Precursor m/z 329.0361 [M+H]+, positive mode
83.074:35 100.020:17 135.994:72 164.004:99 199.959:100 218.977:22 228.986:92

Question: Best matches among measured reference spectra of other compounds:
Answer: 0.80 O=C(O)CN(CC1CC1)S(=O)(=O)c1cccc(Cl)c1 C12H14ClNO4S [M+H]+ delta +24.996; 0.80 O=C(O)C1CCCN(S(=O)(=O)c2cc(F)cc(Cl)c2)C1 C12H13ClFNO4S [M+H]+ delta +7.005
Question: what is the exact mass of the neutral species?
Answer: 328.0285
Question: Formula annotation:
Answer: C13H13ClN2O4S
Question: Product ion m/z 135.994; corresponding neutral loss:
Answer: C6H11NO4S
Question: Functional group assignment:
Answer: carboxylic acid, nitrile, sulfonamide, benzene ring, aryl chloride
Question: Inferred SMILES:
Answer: O=C(O)CN(C1CCC1)S(=O)(=O)c1ccc(Cl)cc1C#N
Question: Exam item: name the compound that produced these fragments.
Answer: 2-(N-cyclobutyl-4-chloro-2-cyanobenzenesulfonamido)acetic acid
Question: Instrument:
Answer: Bruker timsTOF Pro 2
Question: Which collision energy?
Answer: 40 eV
Question: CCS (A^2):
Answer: 169.5
